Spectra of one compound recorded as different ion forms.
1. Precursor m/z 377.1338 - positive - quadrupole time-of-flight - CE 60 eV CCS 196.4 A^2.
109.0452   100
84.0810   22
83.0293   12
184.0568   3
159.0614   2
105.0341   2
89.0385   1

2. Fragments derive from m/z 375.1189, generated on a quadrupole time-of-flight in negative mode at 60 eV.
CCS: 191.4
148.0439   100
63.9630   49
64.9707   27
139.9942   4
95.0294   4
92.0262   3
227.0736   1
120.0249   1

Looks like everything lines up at 376.1265 from 377.1338 as [M+H]+; 376.1262 from 375.1189 as [M-H]- neutral.
{"formula": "C19H21FN2O3S", "fragments": "from the [M-H]- precursor, 148.0439 C5H10NO2S-; 139.9942 C6H4O2S-; 95.0294 C6H4F-; 64.9707 HO2S-; 63.9630 O2S-", "smiles": "O=C(NCc1ccc(F)cc1)c1cccc(S(=O)(=O)N2CCCCC2)c1"}
